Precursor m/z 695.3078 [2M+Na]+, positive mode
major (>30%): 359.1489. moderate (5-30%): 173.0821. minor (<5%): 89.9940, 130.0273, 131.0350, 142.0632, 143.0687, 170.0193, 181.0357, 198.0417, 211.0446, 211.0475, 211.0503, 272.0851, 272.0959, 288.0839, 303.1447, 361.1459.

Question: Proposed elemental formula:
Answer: C19H20N4O2
Question: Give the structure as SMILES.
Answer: CCCOc1ccccc1NC(=O)c1cn(Cc2ccccc2)nn1
Question: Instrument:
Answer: Bruker timsTOF Pro 2
Question: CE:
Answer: 60 eV
Question: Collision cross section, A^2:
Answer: 279.1
